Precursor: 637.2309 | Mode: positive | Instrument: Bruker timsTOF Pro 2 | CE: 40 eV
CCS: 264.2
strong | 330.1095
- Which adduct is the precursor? [2M+Na]+
- Formula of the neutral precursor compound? C19H17NO3
